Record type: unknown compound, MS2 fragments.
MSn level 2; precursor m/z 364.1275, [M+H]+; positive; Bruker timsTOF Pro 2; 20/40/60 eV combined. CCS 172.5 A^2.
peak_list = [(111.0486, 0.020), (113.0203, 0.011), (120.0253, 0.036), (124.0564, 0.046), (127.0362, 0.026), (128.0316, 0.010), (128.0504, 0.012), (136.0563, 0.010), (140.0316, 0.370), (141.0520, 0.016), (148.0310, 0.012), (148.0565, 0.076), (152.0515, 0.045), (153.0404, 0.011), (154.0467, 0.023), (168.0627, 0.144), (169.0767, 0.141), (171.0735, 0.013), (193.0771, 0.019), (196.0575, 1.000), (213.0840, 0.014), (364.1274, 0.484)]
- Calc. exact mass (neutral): 363.1195
- Neutral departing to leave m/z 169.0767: C10H7F2NO
- Which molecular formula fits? C18H16F3N3O2
- Sum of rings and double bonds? 11
- Detected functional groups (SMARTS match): amide, lactam, benzene ring, pyridine, aryl fluoride
- Molecular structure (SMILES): O=C(CCc1cncc(F)c1)NC1CC(=O)N(c2c(F)cccc2F)C1
